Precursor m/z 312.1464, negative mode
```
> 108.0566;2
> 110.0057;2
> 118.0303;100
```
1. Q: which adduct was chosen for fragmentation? [M-H]-
2. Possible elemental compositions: C16H19N5O2 (-0.6 ppm), C13H23ClF3N3 (+1.3 ppm), C15H23NO6 (+3.6 ppm), C10H24ClN5O4 (+6.4 ppm), C16H24FNO2S (+8.0 ppm); 24 CHNOPSFCl formulas within 10 ppm
3. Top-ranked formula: C16H19N5O2
4. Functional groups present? tertiary amine; nitrile; benzene ring; morpholine
5. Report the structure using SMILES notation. C(COc1cccc(C#N)c1)N1CCOC(c2nc(C)n[nH]2)C1
6. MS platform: Bruker timsTOF Pro 2
7. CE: 40 eV
8. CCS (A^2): 173.9
